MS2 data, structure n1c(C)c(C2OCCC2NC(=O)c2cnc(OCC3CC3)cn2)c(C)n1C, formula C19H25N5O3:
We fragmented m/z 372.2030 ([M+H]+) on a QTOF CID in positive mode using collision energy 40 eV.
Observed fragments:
86.061   0.183 C4H8NO+; 95.025   0.343 C4H3N2O+; 123.020   1.000 C5H3N2O2+; 123.092   0.627 C7H11N2+; 151.087   0.165 C8H11N2O+; 177.067   0.723 C9H9N2O2+; 190.062   0.276 C9H8N3O2+; 208.073   0.930 C9H10N3O3+
